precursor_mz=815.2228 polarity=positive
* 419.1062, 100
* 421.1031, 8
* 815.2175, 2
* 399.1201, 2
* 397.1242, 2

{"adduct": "[2M+Na]+", "formula": "C18H19ClF2N4O2", "precursor_ion": "C36H38Cl2F4N8NaO4+", "instrument": "Bruker timsTOF Pro 2", "collision_energy": "20 eV", "ccs": "269.5"}
